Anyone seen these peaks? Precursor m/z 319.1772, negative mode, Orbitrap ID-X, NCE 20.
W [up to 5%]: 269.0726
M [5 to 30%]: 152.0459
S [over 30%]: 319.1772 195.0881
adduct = [M-H]-
neutral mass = 320.1848
candidate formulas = C16H24N4O3 (-1.1 ppm), C11H25ClN8O (+1.5 ppm), C11H24F4N4O2 (+2.9 ppm); 11 CHNOPSFCl formulas within 5 ppm
formula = C16H24N4O3
precursor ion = C16H23N4O3-
smiles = COC(=O)c1nccc(NCCNC(=O)CC2CCCCC2)n1
